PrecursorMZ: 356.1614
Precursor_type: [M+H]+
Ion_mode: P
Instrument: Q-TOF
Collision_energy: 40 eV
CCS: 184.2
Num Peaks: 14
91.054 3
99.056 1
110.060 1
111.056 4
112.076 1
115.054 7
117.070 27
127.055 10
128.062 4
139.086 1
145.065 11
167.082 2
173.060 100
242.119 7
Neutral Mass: 355.1532
Precursor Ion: C19H22N3O4+
Fragments: 173.060 C11H9O2+, 145.065 C10H9O+, 117.070 C9H9+
Formula: C19H21N3O4
Rdbe: 11
Groups: amide, benzene ring, furan, pyrazole
Smiles: CCc1c(C(=O)NC2COCC2Oc2cnn(C)c2)oc2ccccc12
